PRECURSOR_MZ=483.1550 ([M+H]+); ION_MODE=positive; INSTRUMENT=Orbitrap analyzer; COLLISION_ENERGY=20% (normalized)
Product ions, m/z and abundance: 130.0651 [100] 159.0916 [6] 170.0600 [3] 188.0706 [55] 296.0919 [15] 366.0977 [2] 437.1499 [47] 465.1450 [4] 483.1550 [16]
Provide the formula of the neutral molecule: C28H22N2O6
Assigned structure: O=C(COc1ccc2c(-c3ccccc3)cc(=O)oc2c1)NC(Cc1c[nH]c2ccccc12)C(=O)O
